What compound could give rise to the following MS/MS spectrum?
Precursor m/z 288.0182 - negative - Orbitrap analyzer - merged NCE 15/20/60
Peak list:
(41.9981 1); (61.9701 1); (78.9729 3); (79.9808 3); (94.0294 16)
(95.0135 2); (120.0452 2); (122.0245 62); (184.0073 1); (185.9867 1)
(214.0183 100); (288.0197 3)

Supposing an [M-H]- ion, M works out to 288.0182 + 1.0073 = 289.0255 Da.
Tolerance 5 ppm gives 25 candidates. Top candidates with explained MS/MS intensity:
C13H8ClN3O3 +0.2 ppm, 96%
C10H11NO7S -0.5 ppm, 100%
C12H8N3O4P +0.8 ppm, 96%
C7H11F3N3O2PS -2.4 ppm, 99%
Scoring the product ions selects C10H11NO7S (mass error -0.5 ppm, RDBE 6).
Main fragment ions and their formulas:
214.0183 C8H8NO4S-, loss of C2H2O3
79.9808 H2NO2S-, loss of C10H8O5
Compound: O=C(O)CONS(=O)(=O)c1ccc2c(c1)OCCO2; Formula: C10H11NO7S
